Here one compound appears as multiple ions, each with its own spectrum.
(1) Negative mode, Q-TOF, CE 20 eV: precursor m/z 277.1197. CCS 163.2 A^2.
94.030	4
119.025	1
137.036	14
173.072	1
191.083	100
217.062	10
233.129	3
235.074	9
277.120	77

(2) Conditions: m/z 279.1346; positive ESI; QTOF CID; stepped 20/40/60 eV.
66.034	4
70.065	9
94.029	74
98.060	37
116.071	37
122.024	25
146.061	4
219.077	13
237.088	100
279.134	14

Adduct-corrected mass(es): 278.1270 from 277.1197 as [M-H]-, 278.1273 from 279.1346 as [M+H]+.
- MolecularFormula: C14H18N2O4
- What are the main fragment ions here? from the [M-H]- precursor, 235.074 C11H11N2O4-, 217.062 C11H9N2O3-, 191.083 C10H11N2O2-, 137.036 C6H5N2O2-, 94.030 C5H4NO-
- SMILES: CC(C)Oc1cccnc1C(=O)N1CCC(C(=O)O)C1
